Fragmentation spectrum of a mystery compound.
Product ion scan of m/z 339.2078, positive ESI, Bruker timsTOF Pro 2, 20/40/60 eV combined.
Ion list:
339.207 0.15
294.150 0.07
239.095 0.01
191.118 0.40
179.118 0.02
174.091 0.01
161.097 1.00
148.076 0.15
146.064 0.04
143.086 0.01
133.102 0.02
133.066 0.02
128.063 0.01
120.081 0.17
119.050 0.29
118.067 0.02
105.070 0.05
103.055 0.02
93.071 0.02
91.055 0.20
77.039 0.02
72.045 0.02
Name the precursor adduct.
[M+H]+
Candidate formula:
C21H26N2O2
Please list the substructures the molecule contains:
amide, aniline nitrogen, benzene ring
Canonical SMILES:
C1c2cccc(CNc3ccc(C)c(C(=O)N(C)C)c3)c2OC1(C)C
